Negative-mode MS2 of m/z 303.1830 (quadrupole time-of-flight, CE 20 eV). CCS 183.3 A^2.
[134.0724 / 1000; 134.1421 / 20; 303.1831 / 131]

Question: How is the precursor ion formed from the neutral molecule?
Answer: [M-H]-
Question: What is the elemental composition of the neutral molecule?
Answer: C16H24N4O2
Question: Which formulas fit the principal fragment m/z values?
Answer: 134.0724 C7H8N3-
Question: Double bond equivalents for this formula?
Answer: 7
Question: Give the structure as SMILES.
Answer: COCCC1(CNC(=O)Nc2cnc(C3CC3)nc2)CCC1
